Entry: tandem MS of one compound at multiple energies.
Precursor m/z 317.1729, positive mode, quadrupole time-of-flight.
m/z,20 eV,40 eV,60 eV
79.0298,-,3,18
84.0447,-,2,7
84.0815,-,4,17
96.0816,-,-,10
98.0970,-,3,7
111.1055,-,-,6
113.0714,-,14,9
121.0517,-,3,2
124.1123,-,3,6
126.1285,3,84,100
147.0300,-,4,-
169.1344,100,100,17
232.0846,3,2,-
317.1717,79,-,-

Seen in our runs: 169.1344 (C9H17N2O+) tops the low-energy scan, 126.1285 (C8H16N+) tops the high-energy scan.
Ionization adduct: [M+H]+. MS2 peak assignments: 169.1344 C9H17N2O+, 126.1285 C8H16N+, 113.0714 C5H9N2O+, 96.0816 C6H10N+, 84.0815 C5H10N+, 79.0298 C4H3N2+. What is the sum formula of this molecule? C15H20N6O2. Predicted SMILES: CC(CN1CCCCC1)NC(=O)c1nc(-c2cnccn2)no1.
